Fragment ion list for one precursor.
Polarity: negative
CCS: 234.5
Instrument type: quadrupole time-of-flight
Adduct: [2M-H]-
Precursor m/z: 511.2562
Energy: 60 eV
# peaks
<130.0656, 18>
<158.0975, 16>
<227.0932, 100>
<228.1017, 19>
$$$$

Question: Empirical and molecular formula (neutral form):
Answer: C14H16N4O
Question: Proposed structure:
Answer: C12(CCC1)CN(Cc1nc(=O)[nH][nH]1)c1ccccc12
